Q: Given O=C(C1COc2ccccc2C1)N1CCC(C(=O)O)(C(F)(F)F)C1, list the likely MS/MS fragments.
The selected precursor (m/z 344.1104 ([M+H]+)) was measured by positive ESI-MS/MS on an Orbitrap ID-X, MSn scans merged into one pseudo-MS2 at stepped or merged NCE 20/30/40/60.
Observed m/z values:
{"data": [[184.0580, 100], [133.0648, 77], [105.0698, 67], [146.0411, 58], [95.0491, 28], [77.0197, 26], [77.0385, 25], [166.0474, 24]]}
